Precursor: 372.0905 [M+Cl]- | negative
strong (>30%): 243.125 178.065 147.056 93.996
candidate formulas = C14H19N5O3S (+0.7 ppm), C12H21FN3O5P (+2.4 ppm), C9H20ClN9OS (+3.2 ppm); 31 CHNOPSFCl formulas within 5 ppm
formula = C14H19N5O3S
fragments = 243.125 C13H15N4O-, 178.065 C5H12N3O2S-, 93.996 CH4NO2S-
smiles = CNS(=O)(=O)N1CCN(C(=O)Cc2c[nH]c3ncccc23)CC1
instrument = Orbitrap ID-X
collision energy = 60% (normalized)
